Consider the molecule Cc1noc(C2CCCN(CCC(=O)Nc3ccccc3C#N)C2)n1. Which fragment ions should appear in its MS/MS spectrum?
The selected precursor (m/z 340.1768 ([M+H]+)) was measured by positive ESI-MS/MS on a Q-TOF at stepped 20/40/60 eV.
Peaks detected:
69.046 = 0.059
96.081 = 0.049
124.076 = 0.083
137.072 = 0.061
180.114 = 1.000
340.177 = 0.232
